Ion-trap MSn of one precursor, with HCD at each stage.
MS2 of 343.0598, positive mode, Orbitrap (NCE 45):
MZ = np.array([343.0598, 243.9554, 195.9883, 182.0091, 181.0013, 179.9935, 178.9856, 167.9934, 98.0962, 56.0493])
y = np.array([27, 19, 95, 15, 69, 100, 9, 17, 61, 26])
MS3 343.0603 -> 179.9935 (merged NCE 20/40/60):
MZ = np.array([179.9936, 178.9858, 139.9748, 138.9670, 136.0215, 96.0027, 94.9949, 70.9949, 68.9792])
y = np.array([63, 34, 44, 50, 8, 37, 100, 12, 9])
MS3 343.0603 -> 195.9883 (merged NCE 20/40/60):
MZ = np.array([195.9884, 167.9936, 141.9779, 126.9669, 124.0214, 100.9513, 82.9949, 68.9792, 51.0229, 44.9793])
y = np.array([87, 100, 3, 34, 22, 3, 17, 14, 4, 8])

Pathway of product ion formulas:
C14H19N2O2S3+ -(C6H13NO2S)-> C8H6NS2+
C14H19N2O2S3+ -(C6H13NOS)-> C8H6NOS2+
Question: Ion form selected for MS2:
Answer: [M+H]+
Question: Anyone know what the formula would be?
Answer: C14H18N2O2S3
Question: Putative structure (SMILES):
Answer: C1CC(C)CCN1S(=O)(=O)c1ccc(-c2csc(C)n2)s1
